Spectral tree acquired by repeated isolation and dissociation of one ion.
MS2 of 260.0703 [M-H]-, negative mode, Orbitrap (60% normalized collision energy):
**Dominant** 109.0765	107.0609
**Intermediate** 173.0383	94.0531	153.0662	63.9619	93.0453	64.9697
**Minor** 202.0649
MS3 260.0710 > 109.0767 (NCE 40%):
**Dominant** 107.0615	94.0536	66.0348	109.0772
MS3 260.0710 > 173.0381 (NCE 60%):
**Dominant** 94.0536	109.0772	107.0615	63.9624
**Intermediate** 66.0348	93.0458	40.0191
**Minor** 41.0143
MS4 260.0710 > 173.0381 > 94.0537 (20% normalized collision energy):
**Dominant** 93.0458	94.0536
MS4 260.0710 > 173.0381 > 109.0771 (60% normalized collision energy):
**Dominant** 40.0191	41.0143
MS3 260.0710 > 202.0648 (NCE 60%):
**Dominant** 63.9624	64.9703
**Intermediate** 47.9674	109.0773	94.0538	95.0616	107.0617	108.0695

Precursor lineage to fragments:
C9H14N3O4S- -(C3H5NO4S)-> C6H9N2-
C9H14N3O4S- -(C3H5NO2)-> C6H9N2O2S- -(CH3O2S)-> C5H6N2-
C9H14N3O4S- -(C3H5NO2)-> C6H9N2O2S- -(O2S)-> C6H9N2-
C9H14N3O4S- -(C2H2O2)-> C7H12N3O2S-
- State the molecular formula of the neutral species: C9H15N3O4S
- Suggested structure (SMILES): Cc1nn(C)c(C)c1S(=O)(=O)N(C)CC(=O)O
